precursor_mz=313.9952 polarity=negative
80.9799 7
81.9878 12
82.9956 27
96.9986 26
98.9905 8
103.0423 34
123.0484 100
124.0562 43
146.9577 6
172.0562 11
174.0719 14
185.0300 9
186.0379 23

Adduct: [M-H]-
Candidate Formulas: C10H10ClN5OS2 (+3.0 ppm), C12H10FNO4S2 (-3.3 ppm), C6H9F4NO7S (-3.5 ppm), C8H7ClN7O3P (-3.7 ppm), C9H7Cl2N7O2 (-4.3 ppm); 39 CHNOPSFCl formulas within 5 ppm
Formula: C12H10FNO4S2
Smiles: Cc1ccc(F)c(NS(=O)(=O)c2ccsc2)c1C(=O)O
Instrument: Orbitrap ID-X
Collision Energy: 60% (normalized)
